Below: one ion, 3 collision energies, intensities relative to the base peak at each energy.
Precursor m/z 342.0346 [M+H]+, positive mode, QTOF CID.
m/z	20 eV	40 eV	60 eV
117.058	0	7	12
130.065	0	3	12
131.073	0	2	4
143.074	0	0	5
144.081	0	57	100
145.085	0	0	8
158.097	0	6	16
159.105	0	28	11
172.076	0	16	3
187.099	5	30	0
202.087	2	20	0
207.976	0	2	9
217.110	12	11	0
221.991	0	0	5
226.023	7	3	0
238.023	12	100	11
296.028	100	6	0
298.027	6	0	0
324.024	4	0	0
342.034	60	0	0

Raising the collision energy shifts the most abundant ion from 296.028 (C13H15BrNO2+) to 144.081 (C10H10N+).
Fragments: 296.028 C13H15BrNO2+, 238.023 C11H13BrN+, 217.110 C13H15NO2+, 202.087 C12H12NO2+, 187.099 C12H13NO+, 172.076 C11H10NO+, 159.105 C11H13N+, 158.097 C11H12N+
Formula: C14H16BrNO4
Smiles: CC1(C)CN(C(=O)COCC(=O)O)c2ccc(Br)cc21
